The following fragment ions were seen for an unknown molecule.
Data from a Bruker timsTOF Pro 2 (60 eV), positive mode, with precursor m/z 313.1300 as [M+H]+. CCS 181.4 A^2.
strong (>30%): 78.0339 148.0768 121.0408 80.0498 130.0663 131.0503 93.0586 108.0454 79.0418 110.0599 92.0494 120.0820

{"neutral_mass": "312.1222", "fragments": "148.0768 C9H10NO+, 131.0503 C9H7O+, 130.0663 C9H8N+, 121.0408 C6H5N2O+, 108.0454 C6H6NO+, 93.0586 C6H7N+, 80.0498 C5H6N+, 78.0339 C5H4N+", "formula": "C16H16N4O3", "rdbe": "11", "name": "N5-[(2R,3S)-2-(pyridin-3-yl)oxolan-3-yl]pyridine-2,5-dicarboxamide", "smiles": "NC(=O)c1ccc(C(=O)NC2CCOC2c2cccnc2)cn1"}
